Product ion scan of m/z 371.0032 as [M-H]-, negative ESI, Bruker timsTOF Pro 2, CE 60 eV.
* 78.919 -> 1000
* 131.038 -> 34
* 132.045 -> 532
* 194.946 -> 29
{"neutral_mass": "372.0110", "formula": "C17H13BrN2O3", "fragments": "132.045 C8H6NO-; 131.038 C8H5NO-; 78.919 Br-", "rdbe": "12", "smiles": "NC(=O)Cc1ccccc1NC(=O)c1cc2cccc(Br)c2o1"}
